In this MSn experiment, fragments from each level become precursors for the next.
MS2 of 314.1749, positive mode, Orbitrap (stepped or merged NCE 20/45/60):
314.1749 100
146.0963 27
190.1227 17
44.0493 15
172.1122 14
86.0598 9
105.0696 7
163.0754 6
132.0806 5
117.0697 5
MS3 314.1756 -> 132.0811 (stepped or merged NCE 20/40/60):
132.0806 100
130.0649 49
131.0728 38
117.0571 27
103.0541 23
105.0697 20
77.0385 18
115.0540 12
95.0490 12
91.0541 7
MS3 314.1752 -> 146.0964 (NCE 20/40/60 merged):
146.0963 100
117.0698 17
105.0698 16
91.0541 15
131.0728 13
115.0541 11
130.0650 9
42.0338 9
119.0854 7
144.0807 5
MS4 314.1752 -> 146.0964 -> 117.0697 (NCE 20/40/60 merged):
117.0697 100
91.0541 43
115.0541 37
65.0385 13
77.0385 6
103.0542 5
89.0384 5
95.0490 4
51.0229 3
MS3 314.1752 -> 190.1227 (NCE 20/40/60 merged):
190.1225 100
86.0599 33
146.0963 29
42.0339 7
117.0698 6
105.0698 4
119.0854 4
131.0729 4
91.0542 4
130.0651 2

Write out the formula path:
C19H24NO3+ -(C10H14O3)-> C9H10N+
C19H24NO3+ -(C9H12O3)-> C10H12N+ -(CH3N)-> C9H9+
C19H24NO3+ -(C7H8O2)-> C12H16NO+
{"adduct": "[M+H]+", "formula": "C19H23NO3", "smiles": "COc1cccc(OCC(O)CN2CCc3ccccc3C2)c1"}
